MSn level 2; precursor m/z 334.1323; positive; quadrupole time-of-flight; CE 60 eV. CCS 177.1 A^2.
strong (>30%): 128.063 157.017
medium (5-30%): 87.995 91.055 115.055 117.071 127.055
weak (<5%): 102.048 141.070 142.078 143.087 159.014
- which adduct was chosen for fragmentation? [M+H]+
- Chemical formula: C17H20ClN3O2
- Deduced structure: Cc1c(Cl)c(C(=O)NCC2CCC(c3ccccc3)O2)nn1C
